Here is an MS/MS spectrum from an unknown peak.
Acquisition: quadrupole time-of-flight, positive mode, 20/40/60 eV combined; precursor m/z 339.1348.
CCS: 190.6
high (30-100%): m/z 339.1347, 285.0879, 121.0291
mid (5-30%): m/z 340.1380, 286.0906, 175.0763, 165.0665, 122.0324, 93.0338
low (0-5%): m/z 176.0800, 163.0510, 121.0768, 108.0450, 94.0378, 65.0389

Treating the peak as [M+H]+ leaves a neutral of 339.1348 - 1.0073 = 338.1275 Da.
Against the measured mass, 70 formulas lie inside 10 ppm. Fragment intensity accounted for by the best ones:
C12H18N8O2S +0.5 ppm, 87%
C19H18N2O4 +2.6 ppm, 92%
C9H16F2N8O4 +3.7 ppm, 91%
C14H19ClN6O2 +5.1 ppm, 87%
Formula C19H18N2O4 matches the most product ion signal (+2.6 ppm, 12 rings plus double bonds).
Main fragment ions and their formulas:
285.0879 C15H13N2O4+, loss of C4H6
175.0763 C11H11O2+, loss of C8H8N2O2
165.0665 C8H9N2O2+, loss of C11H10O2
121.0291 C7H5O2+, loss of C12H14N2O2
93.0338 C6H5O+, loss of C13H14N2O3
The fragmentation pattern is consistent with Cn1c(=O)oc2cc(NC(=O)c3ccc(OCC4CC4)cc3)ccc21, formula C19H18N2O4.
